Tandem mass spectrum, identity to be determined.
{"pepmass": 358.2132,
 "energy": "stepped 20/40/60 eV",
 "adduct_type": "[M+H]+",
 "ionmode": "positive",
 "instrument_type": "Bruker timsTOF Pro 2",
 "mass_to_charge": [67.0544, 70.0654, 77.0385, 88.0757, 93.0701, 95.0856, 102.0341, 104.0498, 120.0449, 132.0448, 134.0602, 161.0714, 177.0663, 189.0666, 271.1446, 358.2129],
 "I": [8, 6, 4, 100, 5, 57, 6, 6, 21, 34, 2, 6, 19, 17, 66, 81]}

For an [M+H]+ ion, the uncharged species has mass 358.2132 - 1.0073 = 357.2059 Da.
Note: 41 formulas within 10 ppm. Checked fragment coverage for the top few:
C13H27N9OS 0.0 ppm, 95%
C20H27N3O3 +1.9 ppm, 100%
C14H28N7O2P +4.8 ppm, 95%
Final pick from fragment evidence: C20H27N3O3, at +1.9 ppm, RDBE 9.
Which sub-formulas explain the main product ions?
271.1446 C16H19N2O2+, loss of morpholine (C4H9NO)
132.0448 C8H6NO+, loss of C12H22N2O2
120.0449 C7H6NO+, loss of C13H22N2O2
95.0856 C7H11+, loss of C13H17N3O3
88.0757 C4H10NO+, loss of C16H18N2O2
Everything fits N#Cc1ccccc1OCC(=O)NCC1(N2CCOCC2)CCCCC1, a C20H27N3O3 molecule.
